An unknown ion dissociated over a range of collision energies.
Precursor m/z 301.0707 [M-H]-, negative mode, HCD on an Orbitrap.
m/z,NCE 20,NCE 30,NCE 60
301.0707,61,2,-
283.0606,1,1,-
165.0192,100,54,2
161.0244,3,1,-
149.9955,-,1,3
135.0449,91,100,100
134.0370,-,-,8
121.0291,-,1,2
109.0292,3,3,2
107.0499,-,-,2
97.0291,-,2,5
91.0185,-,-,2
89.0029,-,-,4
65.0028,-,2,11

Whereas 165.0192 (C8H5O4-) is the most intense fragment under gentle conditions, 135.0449 (C8H7O2-) prevails under harsh ones.
Question: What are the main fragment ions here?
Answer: 165.0192 C8H5O4-; 135.0449 C8H7O2-
Question: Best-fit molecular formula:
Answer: C16H14O6
Question: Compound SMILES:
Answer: COc1cc(O)c2c(c1)OC(c1cc(O)cc(O)c1)CC2=O
Question: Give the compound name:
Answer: Blumeatin
Question: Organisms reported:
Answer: Vitex agnus-castus, Dodonaea viscosa
